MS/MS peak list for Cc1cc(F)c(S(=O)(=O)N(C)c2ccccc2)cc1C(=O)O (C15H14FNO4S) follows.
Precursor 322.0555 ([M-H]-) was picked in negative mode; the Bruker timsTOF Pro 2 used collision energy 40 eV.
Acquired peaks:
  x:106.067 y:100
  x:108.039 y:58 ion:C7H5F-
  x:172.000 y:11 ion:C7H5FO2S-
  x:124.033 y:6 ion:C7H5FO-
CCS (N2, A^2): 170.4
